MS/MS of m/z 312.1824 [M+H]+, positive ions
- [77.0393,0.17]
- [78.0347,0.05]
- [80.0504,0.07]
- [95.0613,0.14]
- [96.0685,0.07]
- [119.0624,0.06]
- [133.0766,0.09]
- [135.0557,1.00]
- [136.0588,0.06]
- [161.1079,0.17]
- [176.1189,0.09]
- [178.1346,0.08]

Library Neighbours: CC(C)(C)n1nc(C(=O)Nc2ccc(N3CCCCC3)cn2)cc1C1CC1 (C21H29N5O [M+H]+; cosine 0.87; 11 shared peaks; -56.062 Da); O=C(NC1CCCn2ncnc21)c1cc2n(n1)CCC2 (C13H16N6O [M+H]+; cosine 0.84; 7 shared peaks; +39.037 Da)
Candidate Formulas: C9H23ClFN9 (+0.7 ppm), C17H21N5O (+1.6 ppm), C15H26N3O2P (-3.7 ppm), C16H25NO5 (+5.9 ppm); 20 CHNOPSFCl formulas within 10 ppm
Formula: C17H21N5O
Fragments: 161.1079 C10H13N2+, 135.0557 C7H7N2O+, 95.0613 C5H7N2+
Smiles: n1cc(N2CCCCC2)ccc1NC(=O)c1n[nH]c2c1CCC2
Name: N-[5-(piperidin-1-yl)pyridin-2-yl]-1H,4H,5H,6H-cyclopenta[c]pyrazole-3-carboxamide
Instrument: Bruker timsTOF Pro 2
Collision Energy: 60 eV
Ccs: 179.9
